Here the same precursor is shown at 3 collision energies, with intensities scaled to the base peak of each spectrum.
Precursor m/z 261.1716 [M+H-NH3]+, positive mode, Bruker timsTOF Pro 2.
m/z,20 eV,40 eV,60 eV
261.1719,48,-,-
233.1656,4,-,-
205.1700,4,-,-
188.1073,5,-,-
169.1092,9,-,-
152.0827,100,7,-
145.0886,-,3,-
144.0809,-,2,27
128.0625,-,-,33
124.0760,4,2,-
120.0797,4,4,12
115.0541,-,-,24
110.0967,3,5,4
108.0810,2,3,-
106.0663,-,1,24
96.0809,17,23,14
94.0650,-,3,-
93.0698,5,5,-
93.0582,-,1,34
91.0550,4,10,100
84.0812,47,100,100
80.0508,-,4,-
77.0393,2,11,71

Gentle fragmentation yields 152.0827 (C7H10N3O+) as the main ion, while stronger fragmentation makes 91.0550 (C7H7+) the main ion.
{"fragments": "152.0827 C7H10N3O+, 120.0797 C8H10N+, 106.0663 C7H8N+, 96.0809 C6H10N+, 93.0582 C6H7N+, 91.0550 C7H7+, 84.0812 C5H10N+, 77.0393 C6H5+", "formula": "C14H23N5O", "smiles": "C1CCC12C(N)CC2NC(=O)c1nnn(CC)c1CC"}
